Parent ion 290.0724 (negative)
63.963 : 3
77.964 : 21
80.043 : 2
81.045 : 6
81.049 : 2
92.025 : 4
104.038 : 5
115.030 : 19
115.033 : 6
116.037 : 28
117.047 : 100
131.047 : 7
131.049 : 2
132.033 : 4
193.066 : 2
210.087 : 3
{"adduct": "[M-H]-", "candidate_formulas": "C8H16ClF2N3O4 (-0.2 ppm), C12H10F5N3 (+0.6 ppm), C6H19Cl2N7S (-1.0 ppm), C12H13N5O2S (+2.3 ppm), C9H17ClF3N3S (+4.5 ppm); 41 CHNOPSFCl formulas within 10 ppm", "formula": "C12H13N5O2S", "smiles": "Cn1cc(CNc2ccc(S(N)(=O)=O)cc2C#N)cn1", "instrument": "Bruker timsTOF Pro 2", "collision_energy": "60 eV", "ccs": "170.5"}
